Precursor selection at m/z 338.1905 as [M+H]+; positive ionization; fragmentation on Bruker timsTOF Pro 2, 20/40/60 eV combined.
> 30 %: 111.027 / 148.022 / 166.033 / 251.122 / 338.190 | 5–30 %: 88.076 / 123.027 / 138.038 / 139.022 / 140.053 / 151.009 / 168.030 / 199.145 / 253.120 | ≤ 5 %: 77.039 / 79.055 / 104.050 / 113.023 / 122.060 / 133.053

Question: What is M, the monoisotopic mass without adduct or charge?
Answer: 337.1824
Question: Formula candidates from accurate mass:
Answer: C14H28FN3O3S (-0.9 ppm), C14H25F6NO (-2.4 ppm), C17H27N3O2S (+2.4 ppm), C15H32NO3PS (-2.5 ppm), C19H25F2NO2 (-6.3 ppm); 30 CHNOPSFCl formulas within 10 ppm
Question: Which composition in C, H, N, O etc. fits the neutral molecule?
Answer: C17H27N3O2S
Question: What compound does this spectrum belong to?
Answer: N-[2-methyl-2-(morpholin-4-yl)butyl]-4H,5H,6H,7H-thieno[3,2-c]pyridine-5-carboxamide
Question: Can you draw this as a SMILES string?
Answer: CCC(C)(CNC(=O)N1CCc2sccc2C1)N1CCOCC1
